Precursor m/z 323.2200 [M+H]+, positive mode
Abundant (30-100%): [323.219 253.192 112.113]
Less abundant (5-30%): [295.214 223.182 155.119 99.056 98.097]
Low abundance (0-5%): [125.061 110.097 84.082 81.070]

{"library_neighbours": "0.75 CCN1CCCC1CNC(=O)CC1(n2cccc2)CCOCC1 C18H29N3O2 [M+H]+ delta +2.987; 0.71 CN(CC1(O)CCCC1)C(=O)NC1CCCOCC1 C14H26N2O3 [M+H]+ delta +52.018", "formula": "C15H26N6O2", "smiles": "CC1CCC(CNC(=O)CC2(n3cnnn3)CCOCC2)N1C", "instrument": "Bruker timsTOF Pro 2", "collision_energy": "20/40/60 eV combined", "ccs": "172.2"}
